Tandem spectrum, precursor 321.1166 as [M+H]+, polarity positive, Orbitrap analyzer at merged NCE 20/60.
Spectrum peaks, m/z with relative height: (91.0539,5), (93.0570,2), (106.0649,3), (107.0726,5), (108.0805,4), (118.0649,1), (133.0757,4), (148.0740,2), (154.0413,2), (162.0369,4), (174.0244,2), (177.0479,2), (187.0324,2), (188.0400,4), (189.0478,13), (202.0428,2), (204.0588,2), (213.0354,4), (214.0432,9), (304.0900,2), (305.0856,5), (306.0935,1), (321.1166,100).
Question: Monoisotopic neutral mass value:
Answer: 320.1096
Question: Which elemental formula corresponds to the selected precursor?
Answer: C18H17N4S+
Question: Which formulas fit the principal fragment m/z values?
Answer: 305.0856 C17H13N4S+, 214.0432 C11H8N3S+, 213.0354 C11H7N3S+, 108.0805 C7H10N+, 107.0726 C7H9N+, 91.0539 C7H7+
Question: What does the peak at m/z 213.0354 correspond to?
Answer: C11H7N3S+
Question: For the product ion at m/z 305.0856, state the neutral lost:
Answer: CH4
Question: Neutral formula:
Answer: C18H16N4S
Question: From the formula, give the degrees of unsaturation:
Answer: 13
Question: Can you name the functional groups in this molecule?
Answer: aniline nitrogen, benzene ring, pyridine, thiophene, pyrimidine
Question: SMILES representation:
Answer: Cc1cc(C)nc2c1sc1c(Nc3cccc(C)c3)ncnc12
